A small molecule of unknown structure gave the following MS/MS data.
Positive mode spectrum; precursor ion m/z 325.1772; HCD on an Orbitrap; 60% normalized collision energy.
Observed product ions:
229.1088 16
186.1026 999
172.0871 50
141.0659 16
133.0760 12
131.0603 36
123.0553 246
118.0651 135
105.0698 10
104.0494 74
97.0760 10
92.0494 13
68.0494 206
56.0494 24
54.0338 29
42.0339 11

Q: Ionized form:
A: [M+H]+
Q: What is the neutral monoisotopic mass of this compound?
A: 324.1699
Q: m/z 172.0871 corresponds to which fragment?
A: C10H10N3+
Q: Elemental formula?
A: C17H20N6O
Q: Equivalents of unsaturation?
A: 11
Q: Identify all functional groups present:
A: amide, benzene ring, pyrazole
Q: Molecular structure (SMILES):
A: Cc1cc(C(=O)NCCc2nnc(-c3ccccc3)n2C)n(C)n1
